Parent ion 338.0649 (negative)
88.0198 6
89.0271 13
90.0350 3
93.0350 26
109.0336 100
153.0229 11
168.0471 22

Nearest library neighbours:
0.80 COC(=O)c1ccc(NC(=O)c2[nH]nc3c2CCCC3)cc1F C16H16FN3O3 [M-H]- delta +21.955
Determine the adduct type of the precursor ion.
[M-H]-
Write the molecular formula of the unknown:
C16H12F3NO4
Detected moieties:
ester, amide, methoxy, benzene ring, aryl fluoride
Which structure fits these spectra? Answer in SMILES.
COC(=O)c1cc(NC(=O)c2ccccc2OC(F)F)ccc1F
Assigned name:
methyl 5-[2-(difluoromethoxy)benzamido]-2-fluorobenzoate
Instrument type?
Bruker timsTOF Pro 2
Which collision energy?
60 eV
Collision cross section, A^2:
174.4
